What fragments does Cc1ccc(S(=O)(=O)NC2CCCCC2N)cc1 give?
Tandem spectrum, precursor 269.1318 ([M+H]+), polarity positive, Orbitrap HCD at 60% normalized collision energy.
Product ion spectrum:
strong (>30%): 56.049 81.069 91.054 109.064 119.060
medium (5-30%): 79.054 98.096 155.016
